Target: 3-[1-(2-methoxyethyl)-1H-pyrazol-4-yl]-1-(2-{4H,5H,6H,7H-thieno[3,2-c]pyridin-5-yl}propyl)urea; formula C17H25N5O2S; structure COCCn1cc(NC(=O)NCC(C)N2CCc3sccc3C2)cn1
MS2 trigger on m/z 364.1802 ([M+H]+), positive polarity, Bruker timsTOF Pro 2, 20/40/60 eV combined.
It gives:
87.0921 11 C4H11N2+
136.0514 10 C6H6N3O+
168.0777 29 C7H10N3O2+
180.0850 9 C10H14NS+
197.1116 24 C10H17N2S+
225.1354 80 C10H17N4O2+
254.1617 14 C11H20N5O2+
364.1802 100 C17H26N5O2S+
